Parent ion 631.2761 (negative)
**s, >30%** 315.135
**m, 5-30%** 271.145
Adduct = [2M-H]-
Neutral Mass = 316.1423
Formula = C17H20N2O4
Smiles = Cc1noc(C)c1C(C)CC(=O)Nc1ccccc1CC(=O)O
Instrument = Bruker timsTOF Pro 2
Collision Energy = 20 eV
Ccs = 245.9
